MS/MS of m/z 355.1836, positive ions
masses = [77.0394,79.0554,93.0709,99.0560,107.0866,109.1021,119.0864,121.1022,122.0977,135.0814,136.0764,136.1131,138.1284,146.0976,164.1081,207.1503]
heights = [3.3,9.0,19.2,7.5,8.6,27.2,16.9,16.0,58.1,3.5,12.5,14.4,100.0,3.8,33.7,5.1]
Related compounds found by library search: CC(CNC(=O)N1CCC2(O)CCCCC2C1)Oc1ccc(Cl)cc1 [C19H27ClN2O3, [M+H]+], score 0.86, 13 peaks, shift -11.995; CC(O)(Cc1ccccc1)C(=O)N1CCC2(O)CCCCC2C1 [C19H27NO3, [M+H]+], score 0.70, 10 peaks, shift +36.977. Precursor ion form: [M+H]+. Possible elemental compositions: C13H22N8O4 (-0.2 ppm), C13H28ClFN6S (-1.5 ppm), C18H24F2N2O3 (+2.3 ppm), C18H27FN2O2S (-4.0 ppm); 51 CHNOPSFCl formulas within 10 ppm. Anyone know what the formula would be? C18H24F2N2O3. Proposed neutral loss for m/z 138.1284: C9H9F2NO3. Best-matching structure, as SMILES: O=C(NCCOc1ccc(F)cc1F)N1CCC2(O)CCCCC2C1. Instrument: Bruker timsTOF Pro 2. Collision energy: 40 eV. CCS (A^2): 183.3.
